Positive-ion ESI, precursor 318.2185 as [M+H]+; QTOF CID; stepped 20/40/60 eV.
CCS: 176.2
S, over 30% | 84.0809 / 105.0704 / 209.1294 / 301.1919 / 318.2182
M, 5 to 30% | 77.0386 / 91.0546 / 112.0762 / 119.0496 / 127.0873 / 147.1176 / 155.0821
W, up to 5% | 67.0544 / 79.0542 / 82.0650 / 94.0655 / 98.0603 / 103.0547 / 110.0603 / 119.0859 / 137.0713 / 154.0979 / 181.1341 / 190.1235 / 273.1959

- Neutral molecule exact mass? 317.2103
- Ion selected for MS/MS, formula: C18H28N3O2+
- Fragment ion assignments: 301.1919 C18H25N2O2+; 209.1294 C11H17N2O2+; 155.0821 C7H11N2O2+; 112.0762 C6H10NO+; 84.0809 C5H10N+
- Deduce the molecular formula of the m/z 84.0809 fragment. C5H10N+
- Precursor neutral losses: H3N (ammonia) to 301.1919
- Predicted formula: C18H27N3O2
- Count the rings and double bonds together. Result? 7
- Resolved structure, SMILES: CC(C)(CNC(=O)C1CCCN(C(N)=O)C1)c1ccccc1C
